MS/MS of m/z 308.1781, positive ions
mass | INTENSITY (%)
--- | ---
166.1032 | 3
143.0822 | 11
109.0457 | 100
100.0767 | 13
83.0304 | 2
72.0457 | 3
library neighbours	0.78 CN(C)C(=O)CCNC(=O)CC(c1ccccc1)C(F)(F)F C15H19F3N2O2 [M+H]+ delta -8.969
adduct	[M+H]+
neutral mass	307.1696
formula	C16H22FN3O2
diagnostic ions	109.0457 = fluorobenzyl
smiles	CN(C)C(=O)CCNC(=O)N(Cc1ccccc1F)C1CC1
instrument	Bruker timsTOF Pro 2
collision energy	40 eV
ccs	171.2
